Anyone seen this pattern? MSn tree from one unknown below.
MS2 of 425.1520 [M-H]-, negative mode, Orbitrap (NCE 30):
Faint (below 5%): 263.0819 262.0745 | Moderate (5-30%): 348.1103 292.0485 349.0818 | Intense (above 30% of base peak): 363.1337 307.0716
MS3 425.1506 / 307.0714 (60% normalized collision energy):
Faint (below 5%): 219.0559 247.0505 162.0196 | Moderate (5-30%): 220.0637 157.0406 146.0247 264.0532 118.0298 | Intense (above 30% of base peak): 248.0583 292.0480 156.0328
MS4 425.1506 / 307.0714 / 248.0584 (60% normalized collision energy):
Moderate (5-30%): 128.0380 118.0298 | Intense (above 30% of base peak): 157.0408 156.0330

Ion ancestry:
C23H22FN2O5-, minus C6H11FO gives C17H11N2O4-
- State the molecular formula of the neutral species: C23H23FN2O5
- Suggested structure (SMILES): COc1ccc2c(c1)c(C(=O)Nc1cc(C(=O)OC(C)(C)C)ccc1F)cn2C(C)=O
- What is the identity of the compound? CBP/p300-IN-1
